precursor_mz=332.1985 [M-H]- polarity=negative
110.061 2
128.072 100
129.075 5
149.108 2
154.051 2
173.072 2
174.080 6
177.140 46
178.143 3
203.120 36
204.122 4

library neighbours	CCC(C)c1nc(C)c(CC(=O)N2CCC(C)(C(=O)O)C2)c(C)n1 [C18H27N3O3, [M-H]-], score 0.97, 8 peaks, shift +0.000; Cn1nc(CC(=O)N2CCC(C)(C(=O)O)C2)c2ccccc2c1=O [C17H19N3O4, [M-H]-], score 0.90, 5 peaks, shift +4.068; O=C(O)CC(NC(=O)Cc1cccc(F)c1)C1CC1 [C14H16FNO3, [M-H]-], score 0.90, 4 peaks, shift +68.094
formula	C18H27N3O3
fragments	203.120 C12H15N2O-; 177.140 C11H17N2-; 128.072 C6H10NO2-
smiles	CCC(C)c1nc(C)c(CC(=O)NC2CCC(C(=O)O)C2)c(C)n1
instrument	Bruker timsTOF Pro 2
collision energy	40 eV
ccs	190.4
